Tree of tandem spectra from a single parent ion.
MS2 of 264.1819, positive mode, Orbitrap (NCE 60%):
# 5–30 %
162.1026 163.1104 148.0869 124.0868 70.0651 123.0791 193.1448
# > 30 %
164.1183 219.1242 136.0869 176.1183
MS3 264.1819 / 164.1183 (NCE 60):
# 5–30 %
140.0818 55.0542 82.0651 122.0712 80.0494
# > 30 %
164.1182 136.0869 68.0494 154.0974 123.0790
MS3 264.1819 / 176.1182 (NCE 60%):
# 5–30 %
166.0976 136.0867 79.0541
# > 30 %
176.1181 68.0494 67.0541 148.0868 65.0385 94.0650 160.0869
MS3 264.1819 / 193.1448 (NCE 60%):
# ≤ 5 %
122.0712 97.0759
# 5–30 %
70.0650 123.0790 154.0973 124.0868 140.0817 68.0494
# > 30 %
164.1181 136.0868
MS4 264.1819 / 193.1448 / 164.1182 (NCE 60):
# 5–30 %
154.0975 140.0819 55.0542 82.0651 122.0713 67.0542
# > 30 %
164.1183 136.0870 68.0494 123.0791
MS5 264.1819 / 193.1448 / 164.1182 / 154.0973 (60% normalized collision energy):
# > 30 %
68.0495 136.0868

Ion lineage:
C13H22N5O+, minus C4H8N2O gives C9H14N3+
C13H22N5O+, minus C3H8N2O gives C10H14N3+
C13H22N5O+, minus C3H5NO gives C10H17N4+, minus CH3N gives C9H14N3+
State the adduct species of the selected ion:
[M+H]+
Elemental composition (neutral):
C13H21N5O
Which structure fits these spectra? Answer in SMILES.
CCNC(=O)N1CCCC(c2nnc3n2CCC3)C1
